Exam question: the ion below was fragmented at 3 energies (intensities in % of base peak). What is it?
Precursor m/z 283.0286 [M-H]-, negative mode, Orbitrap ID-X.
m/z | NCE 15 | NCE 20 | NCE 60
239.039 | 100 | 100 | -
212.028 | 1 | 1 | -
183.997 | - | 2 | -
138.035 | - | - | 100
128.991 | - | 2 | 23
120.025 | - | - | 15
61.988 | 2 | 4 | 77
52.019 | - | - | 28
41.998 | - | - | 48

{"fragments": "239.039 C11H9ClFN2O-; 128.991 C6H3ClF-; 120.025 C7H3FN-; 52.019 C3H2N-; 41.998 CNO-", "formula": "C12H10ClFN2O3", "smiles": "O=C(O)C1=NN(Cc2ccc(F)cc2Cl)C(=O)CC1"}
